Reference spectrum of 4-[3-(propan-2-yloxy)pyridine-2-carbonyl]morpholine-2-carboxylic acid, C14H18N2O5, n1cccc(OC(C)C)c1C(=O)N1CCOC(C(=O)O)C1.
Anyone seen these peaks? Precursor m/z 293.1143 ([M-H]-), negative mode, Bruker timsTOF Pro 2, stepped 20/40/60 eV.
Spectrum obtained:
# abundant (>30%)
163.052 [C8H7N2O2-], 293.114 [C14H17N2O5-]
# less abundant (5-30%)
94.030 [C5H4NO-], 119.025 [C6H3N2O-], 129.055, 207.078 [C10H11N2O3-], 251.066 [C11H11N2O5-]
# low abundance (<5%)
87.009 [C3H3O3-], 133.040 [C7H5N2O-]
CCS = 163.5
